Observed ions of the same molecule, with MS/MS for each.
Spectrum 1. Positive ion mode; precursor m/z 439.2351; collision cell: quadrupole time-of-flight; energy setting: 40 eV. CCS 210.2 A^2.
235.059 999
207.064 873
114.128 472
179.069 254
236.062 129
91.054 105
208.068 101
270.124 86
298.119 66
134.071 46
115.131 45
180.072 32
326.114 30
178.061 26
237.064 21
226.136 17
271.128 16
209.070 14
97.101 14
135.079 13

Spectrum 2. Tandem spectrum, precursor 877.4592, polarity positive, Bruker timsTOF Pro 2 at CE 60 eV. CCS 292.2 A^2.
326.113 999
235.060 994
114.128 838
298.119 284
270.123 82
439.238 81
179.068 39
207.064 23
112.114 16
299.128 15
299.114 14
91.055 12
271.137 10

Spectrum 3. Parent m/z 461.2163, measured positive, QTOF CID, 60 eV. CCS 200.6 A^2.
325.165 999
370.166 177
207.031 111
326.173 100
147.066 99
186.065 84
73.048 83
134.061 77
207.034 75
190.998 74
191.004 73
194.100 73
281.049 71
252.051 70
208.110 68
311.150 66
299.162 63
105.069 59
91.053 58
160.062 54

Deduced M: 438.2278 from 439.2351 as [M+H]+; 438.2260 from 877.4592 as [2M+H]+; 438.2271 from 461.2163 as [M+Na]+.
formula	C24H30N4O4
fragments	from the [M+H]+ precursor, 298.119 C16H16N3O3+; 270.124 C15H16N3O2+; 134.071 C7H8N3+; 114.128 C7H16N+; 91.054 C7H7+
smiles	CC1CCCC(C)N1C(=O)Cn1nc2c(cc1=O)CN(C(=O)OCc1ccccc1)CC2
